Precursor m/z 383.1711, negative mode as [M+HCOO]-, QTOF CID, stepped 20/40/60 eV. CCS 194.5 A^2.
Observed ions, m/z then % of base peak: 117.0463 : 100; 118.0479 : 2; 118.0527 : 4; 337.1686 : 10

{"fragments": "337.1686 C19H21N4O2-, 117.0463 C7H5N2-", "neutral_losses": "CH2O2 (formic acid from the adduct) to 337.1686", "formula": "C19H22N4O2", "rdbe": "11", "groups": "methoxy; urea; benzene ring; imidazole", "smiles": "COc1ccc(CNC(=O)NCCCn2cnc3ccccc32)cc1"}
